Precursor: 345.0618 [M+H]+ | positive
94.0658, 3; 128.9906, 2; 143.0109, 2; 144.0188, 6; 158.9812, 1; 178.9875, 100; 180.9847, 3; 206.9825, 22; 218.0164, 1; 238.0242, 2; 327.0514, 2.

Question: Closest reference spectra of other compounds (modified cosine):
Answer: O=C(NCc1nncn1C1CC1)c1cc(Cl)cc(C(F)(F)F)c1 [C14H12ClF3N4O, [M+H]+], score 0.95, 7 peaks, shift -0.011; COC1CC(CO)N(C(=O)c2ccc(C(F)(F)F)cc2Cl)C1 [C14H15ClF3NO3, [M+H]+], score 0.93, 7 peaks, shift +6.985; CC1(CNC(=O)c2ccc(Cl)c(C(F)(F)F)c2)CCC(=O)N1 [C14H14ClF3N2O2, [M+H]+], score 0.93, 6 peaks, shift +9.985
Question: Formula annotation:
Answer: C15H12ClF3N2O2
Question: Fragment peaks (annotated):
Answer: 206.9825 C8H3ClF3O+, 178.9875 C7H3ClF3+
Question: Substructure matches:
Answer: amide, benzene ring, pyridine, trifluoromethyl, aryl chloride
Question: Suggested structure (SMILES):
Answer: Cc1ccn(C)c(=O)c1NC(=O)c1ccc(Cl)cc1C(F)(F)F
Question: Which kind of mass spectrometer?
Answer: Bruker timsTOF Pro 2
Question: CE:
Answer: 60 eV
Question: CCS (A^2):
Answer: 168.6
